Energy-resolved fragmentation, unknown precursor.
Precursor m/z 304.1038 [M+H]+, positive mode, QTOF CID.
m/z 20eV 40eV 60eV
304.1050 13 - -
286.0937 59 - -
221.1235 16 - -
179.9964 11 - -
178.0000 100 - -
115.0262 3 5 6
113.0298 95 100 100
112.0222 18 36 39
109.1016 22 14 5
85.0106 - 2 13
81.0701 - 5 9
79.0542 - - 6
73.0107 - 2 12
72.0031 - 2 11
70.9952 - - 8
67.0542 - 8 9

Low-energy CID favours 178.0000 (C5H8NO2S2+), whereas high-energy CID favours 113.0298 (C5H7NS+).
Peak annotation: 286.0937 C13H20NO2S2+; 178.0000 C5H8NO2S2+; 113.0298 C5H7NS+; 112.0222 C5H6NS+; 109.1016 C8H13+. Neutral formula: C13H21NO3S2. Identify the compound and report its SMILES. Cc1cnc(CS(=O)(=O)CC2(O)CCC(C)CC2)s1.
